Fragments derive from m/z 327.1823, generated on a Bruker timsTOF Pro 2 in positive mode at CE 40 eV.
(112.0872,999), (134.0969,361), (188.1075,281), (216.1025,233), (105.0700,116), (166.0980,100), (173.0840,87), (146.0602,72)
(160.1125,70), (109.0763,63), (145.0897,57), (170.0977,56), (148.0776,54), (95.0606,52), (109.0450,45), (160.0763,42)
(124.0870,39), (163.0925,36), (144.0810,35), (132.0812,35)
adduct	[M+H]+
neutral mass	326.1743
formula	C18H22N4O2
fragments	216.1025 C13H14NO2+, 188.1075 C12H14NO+, 173.0840 C9H9N4+, 166.0980 C8H12N3O+, 146.0602 C9H8NO+, 134.0969 C9H12N+, 112.0872 C5H10N3+, 105.0700 C8H9+
groups	amide, lactam, benzene ring, pyrazole
smiles	Cc1cccc(N2CC(C(=O)Nc3[nH]nc(C)c3C)CC2=O)c1C
